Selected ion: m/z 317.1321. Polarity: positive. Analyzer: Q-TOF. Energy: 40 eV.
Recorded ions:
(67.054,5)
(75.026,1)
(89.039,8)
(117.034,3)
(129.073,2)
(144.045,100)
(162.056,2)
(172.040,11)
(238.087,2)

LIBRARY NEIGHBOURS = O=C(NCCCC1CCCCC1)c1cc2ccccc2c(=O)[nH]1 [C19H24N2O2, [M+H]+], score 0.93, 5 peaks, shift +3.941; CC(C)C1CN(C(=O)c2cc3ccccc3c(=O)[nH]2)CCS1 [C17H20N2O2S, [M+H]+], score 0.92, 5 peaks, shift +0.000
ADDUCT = [M+H]+
CANDIDATE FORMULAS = C15H14F2N6 (+0.1 ppm), C17H20N2O2S (+0.9 ppm), C14H24ClF3S (+2.8 ppm), C14H18F6O (-4.3 ppm); 53 CHNOPSFCl formulas within 10 ppm
FORMULA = C17H20N2O2S
SMILES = c1(C(=O)NC2CCCC2SCC)cc2ccccc2c(=O)[nH]1
